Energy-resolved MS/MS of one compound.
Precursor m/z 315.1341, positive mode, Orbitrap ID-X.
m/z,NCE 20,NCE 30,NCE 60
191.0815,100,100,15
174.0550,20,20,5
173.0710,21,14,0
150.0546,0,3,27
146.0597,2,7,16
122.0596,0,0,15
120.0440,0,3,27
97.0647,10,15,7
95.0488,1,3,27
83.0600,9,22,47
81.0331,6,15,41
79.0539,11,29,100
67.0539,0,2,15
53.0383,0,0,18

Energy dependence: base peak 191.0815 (C10H11N2O2+) at low CE -> 79.0539 (C6H7+) at high CE.
What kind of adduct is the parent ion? [M+H]+. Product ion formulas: 191.0815 C10H11N2O2+, 174.0550 C10H8NO2+, 173.0710 C10H9N2O+, 150.0546 C8H8NO2+, 146.0597 C9H8NO+, 122.0596 C7H8NO+, 120.0440 C7H6NO+, 97.0647 C6H9O+. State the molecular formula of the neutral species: C17H18N2O4. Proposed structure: c1ccc2c(c1)OCC(Cc1noc(C3CC4CCC3O4)n1)O2.
